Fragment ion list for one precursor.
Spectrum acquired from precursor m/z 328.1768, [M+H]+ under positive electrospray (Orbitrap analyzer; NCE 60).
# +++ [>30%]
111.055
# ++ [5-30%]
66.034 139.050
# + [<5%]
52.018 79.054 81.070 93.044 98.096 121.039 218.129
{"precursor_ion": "C17H22N5O2+", "fragments": "218.129 C12H16N3O+, 111.055 C5H7N2O+, 98.096 C6H12N+, 66.034 C4H4N+", "formula": "C17H21N5O2", "groups": "amide; piperidine", "smiles": "Cc1cnc(C(=O)N2CCC(COc3ccc(C)nn3)CC2)cn1"}
